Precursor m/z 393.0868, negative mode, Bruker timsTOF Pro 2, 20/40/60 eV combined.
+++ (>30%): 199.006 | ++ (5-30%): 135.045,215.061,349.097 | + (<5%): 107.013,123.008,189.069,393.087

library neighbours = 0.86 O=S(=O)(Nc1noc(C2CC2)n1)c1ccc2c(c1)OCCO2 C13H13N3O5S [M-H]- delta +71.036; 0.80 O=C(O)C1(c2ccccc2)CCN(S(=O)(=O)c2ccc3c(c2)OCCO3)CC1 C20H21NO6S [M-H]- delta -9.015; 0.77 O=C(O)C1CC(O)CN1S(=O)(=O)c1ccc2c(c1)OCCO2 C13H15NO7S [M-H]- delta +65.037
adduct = [M-H]-
neutral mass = 394.0947
candidate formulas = C16H18N4O6S (-1.6 ppm), C10H17F3N4O9 (-1.7 ppm), C9H15F5N8O2S (-4.6 ppm), C17H11F5N6 (-6.2 ppm), C16H25Cl2N2O3P (-9.9 ppm); 193 CHNOPSFCl formulas within 10 ppm
formula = C16H18N4O6S
precursor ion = C16H17N4O6S-
smiles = Cn1cnnc1C1CCCN1S(=O)(=O)c1cc2c(c(C(=O)O)c1)OCCO2
